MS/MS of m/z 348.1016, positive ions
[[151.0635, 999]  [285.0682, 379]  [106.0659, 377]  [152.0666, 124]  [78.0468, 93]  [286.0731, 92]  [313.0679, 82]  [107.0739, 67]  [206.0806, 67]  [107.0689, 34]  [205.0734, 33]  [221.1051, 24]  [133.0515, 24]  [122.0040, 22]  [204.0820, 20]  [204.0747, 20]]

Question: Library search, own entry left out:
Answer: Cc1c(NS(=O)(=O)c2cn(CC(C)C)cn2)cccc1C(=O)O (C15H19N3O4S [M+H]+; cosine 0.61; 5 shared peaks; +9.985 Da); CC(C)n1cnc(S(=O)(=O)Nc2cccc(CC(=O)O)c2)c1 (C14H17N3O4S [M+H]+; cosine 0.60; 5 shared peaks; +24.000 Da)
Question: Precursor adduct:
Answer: [M+NH4]+
Question: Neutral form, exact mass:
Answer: 330.0674
Question: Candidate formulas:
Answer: C16H14N2O4S (+1.0 ppm), C13H15FN2O5S (-2.4 ppm), C18H16Cl2N2 (-3.9 ppm), C13H12F6O3 (-3.9 ppm); 92 CHNOPSFCl formulas within 10 ppm
Question: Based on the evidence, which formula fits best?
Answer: C16H14N2O4S
Question: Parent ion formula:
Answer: C16H18N3O4S+
Question: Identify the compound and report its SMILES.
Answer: Cc1ccc(C#N)cc1S(=O)(=O)Nc1cccc(CC(=O)O)c1
Question: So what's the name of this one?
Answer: 2-[3-(5-cyano-2-methylbenzenesulfonamido)phenyl]acetic acid
Question: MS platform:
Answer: Bruker timsTOF Pro 2
Question: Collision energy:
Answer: 20/40/60 eV combined
Question: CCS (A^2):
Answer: 176.2
